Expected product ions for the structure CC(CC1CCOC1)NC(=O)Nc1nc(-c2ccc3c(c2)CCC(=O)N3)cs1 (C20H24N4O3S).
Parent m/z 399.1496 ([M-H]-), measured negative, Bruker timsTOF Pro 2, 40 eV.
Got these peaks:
M/Z	Relative
171.0559	0.084
183.0567	0.041
184.0644	0.063
189.0129	0.059
190.0340	0.042
217.0442	1.000
244.0557	0.260
Ion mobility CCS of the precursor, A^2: 210.0
